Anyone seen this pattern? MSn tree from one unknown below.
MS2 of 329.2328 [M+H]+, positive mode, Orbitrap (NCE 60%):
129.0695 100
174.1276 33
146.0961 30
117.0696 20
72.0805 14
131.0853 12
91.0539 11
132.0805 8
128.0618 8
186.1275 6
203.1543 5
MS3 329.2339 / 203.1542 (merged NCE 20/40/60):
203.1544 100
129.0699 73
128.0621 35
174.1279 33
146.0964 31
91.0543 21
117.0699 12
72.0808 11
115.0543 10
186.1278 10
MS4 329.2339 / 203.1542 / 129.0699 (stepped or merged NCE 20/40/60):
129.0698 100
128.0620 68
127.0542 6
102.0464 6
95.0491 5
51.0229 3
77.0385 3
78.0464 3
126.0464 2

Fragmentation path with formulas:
C19H29N4O+, minus C6H10N2O gives C13H19N2+, minus C3H10N2 gives C10H9+
- What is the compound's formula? C19H28N4O
- Any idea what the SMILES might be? CC(c1nc(C(C)(C)C)no1)N1CC(CN)C(c2ccccc2)C1
